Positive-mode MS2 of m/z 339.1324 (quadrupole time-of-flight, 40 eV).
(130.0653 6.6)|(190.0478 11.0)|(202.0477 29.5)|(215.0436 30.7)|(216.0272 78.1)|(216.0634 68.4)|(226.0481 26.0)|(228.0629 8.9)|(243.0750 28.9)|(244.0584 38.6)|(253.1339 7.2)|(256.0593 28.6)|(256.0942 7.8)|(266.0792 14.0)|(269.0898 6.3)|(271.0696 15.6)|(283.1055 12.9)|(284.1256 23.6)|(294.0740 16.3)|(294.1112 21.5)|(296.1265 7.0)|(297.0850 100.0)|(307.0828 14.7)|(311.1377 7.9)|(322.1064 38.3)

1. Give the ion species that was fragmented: [M+H]+
2. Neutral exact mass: 338.1242
3. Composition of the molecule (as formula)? C17H17F3N2O2
4. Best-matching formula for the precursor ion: C17H18F3N2O2+
5. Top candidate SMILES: N#CC1(C(=O)N2CCCc3cc(OC(F)(F)F)ccc32)CCCC1
6. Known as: 1-[6-(trifluoromethoxy)-1,2,3,4-tetrahydroquinoline-1-carbonyl]cyclopentane-1-carbonitrile
